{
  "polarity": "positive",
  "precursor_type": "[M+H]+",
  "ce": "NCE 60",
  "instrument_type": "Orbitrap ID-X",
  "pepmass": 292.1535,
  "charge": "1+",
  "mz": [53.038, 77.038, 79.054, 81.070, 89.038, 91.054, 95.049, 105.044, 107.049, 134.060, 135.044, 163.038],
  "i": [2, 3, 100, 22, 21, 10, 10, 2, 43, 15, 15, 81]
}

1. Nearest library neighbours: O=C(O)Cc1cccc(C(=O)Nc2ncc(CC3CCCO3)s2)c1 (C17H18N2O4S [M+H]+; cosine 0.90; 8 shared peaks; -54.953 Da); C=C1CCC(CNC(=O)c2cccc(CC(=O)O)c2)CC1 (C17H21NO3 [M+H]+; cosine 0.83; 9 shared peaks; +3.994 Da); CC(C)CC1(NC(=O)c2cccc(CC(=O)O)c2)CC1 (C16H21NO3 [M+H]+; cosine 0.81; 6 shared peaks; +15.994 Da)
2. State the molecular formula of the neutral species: C16H21NO4
3. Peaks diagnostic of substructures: 91.054 = benzyl/tropylium, 77.038 = phenyl
4. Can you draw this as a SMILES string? COC1CCCCC1NC(=O)c1cccc(CC(=O)O)c1
